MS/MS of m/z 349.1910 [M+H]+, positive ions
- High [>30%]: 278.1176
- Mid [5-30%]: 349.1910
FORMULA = C22H24N2O2
FRAGMENTS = 278.1176 C18H16NO2+
CLASS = Benzene and substituted derivatives / Styrenes
SMILES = Cc1ccc(C(=CCN2CCCC2)c2cccc(C=CC(=O)O)n2)cc1
NAME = Acrivastine
INSTRUMENT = Orbitrap ID-X
COLLISION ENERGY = NCE 15%
